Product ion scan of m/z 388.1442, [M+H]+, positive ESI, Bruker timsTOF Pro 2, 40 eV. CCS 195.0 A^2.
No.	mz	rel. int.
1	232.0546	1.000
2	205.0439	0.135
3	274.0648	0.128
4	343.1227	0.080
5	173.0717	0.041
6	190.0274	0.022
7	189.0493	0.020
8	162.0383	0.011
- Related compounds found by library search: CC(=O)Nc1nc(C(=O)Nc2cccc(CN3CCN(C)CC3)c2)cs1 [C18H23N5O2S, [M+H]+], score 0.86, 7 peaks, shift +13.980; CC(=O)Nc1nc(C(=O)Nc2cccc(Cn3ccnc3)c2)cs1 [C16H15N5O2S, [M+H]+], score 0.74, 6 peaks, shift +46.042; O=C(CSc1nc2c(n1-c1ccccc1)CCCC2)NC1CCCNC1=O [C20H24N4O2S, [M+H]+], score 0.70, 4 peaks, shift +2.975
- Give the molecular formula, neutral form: C18H21N5O3S
- Parent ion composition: C18H22N5O3S+
- Fragment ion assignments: 274.0648 C13H12N3O2S+, 232.0546 C11H10N3OS+, 205.0439 C10H9N2OS+
- Unsaturation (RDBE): 11
- SMILES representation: CC(=O)Nc1nc(C(=O)Nc2cccc(CN3CCCC3C(N)=O)c2)cs1
